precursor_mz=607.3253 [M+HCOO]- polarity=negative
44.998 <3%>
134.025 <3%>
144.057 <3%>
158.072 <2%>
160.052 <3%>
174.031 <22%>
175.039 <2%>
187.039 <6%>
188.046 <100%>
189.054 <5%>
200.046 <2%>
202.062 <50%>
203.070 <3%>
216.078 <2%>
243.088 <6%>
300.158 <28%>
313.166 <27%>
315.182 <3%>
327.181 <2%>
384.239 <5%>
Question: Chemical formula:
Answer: C31H42N6O4
Question: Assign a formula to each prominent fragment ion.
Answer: 315.182 C17H23N4O2-, 202.062 C10H8N3O2-, 188.046 C9H6N3O2-, 187.039 C9H5N3O2-
Question: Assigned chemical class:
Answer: Diazinanes / Piperazines
Question: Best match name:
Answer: Tandutinib
Question: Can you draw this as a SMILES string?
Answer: COc1cc2c(N3CCN(C(=O)Nc4ccc(OC(C)C)cc4)CC3)ncnc2cc1OCCCN1CCCCC1
Question: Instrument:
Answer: Orbitrap ID-X
Question: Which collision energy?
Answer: NCE 60
